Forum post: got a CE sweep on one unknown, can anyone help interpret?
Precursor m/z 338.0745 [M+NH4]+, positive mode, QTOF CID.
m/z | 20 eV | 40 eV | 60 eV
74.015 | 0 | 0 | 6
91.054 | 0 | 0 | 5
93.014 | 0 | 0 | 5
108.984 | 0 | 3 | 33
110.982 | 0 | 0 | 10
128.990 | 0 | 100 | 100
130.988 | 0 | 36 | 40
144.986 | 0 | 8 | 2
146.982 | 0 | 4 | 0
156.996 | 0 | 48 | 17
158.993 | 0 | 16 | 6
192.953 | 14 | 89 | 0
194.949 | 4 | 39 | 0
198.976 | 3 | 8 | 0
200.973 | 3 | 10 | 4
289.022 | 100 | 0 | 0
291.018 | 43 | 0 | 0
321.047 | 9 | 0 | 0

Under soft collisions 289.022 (C11H11ClFN2O2S+) leads; under hard collisions 128.990 (C6H3ClF+) leads.
fragments: 289.022 C11H11ClFN2O2S+; 192.953 C6H3ClFO2S+; 128.990 C6H3ClF+; 108.984 C6H2Cl+
formula: C12H14ClFN2O3S
smiles: COCCN(CCC#N)S(=O)(=O)c1cccc(Cl)c1F
name: 3-chloro-N-(2-cyanoethyl)-2-fluoro-N-(2-methoxyethyl)benzene-1-sulfonamide
